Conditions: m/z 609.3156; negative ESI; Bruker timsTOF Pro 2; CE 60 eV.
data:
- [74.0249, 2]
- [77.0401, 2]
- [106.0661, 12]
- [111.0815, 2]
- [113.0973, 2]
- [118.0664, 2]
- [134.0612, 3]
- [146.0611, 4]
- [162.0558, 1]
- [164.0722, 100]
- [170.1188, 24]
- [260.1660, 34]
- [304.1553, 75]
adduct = [2M-H]-
formula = C17H23NO4
fragments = 304.1553 C17H22NO4-, 260.1660 C16H22NO2-, 170.1188 C9H16NO2-, 164.0722 C9H10NO2-, 146.0611 C9H8NO-, 106.0661 C7H8N-
smiles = N(Cc1cccc(C(=O)O)c1)C(=O)COC1CCCCC1C
